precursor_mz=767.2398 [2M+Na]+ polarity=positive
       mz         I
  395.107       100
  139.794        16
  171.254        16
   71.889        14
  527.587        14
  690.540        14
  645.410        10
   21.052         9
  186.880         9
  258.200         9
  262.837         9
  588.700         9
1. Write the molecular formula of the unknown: C18H20N4O3S
2. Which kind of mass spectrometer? Bruker timsTOF Pro 2
3. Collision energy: 20 eV
4. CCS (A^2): 290.0
